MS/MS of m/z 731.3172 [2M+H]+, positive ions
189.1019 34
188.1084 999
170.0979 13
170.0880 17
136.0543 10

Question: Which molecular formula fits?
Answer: C21H20FN3O2
Question: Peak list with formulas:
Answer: 189.1019 C11H13N2O+
Question: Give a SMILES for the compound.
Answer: CC(NC(=O)c1cc2cc(F)ccc2[nH]1)c1cccc(N2CCCC2=O)c1
Question: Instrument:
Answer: Bruker timsTOF Pro 2
Question: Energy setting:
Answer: 60 eV
Question: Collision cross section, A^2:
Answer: 263.5
